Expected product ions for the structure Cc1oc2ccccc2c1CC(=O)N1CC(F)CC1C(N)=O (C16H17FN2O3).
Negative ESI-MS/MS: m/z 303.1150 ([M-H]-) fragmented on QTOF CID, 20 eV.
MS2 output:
strong (>30%): 171.046 283.109
medium (5-30%): 111.057 131.063 143.050 240.103
weak (<5%): 188.072
